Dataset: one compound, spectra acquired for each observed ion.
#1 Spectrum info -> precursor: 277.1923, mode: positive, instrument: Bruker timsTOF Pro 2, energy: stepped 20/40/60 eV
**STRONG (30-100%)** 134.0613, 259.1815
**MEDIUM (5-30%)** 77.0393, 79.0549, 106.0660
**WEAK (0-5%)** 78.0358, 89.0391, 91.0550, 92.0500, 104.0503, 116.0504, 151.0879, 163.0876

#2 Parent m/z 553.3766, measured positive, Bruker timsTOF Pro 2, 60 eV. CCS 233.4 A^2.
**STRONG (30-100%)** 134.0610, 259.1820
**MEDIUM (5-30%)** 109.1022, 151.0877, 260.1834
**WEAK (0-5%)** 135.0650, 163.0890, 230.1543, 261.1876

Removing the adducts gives 276.1850 from 277.1923 as [M+H]+; 276.1847 from 553.3766 as [2M+H]+.
Q: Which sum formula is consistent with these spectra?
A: C16H24N2O2
Q: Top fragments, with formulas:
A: from the [M+H]+ precursor, 259.1815 C16H23N2O+; 134.0613 C8H8NO+; 106.0660 C7H8N+; 79.0549 C6H7+; 77.0393 C6H5+
Q: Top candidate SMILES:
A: NC(=O)c1cccc(CNCC2(O)CCCCCC2)c1
